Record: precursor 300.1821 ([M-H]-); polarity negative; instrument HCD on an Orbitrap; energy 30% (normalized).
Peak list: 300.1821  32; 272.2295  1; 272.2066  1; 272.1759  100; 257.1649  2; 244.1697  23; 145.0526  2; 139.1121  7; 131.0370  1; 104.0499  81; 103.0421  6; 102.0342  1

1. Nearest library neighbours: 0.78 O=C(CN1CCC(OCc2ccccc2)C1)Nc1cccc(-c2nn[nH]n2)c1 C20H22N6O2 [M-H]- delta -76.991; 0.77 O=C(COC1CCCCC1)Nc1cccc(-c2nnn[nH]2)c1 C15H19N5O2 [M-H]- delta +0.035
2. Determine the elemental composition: C16H23N5O
3. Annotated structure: CC(CC(=O)Nc1ccccc1-c1nn[nH]n1)CC(C)(C)C
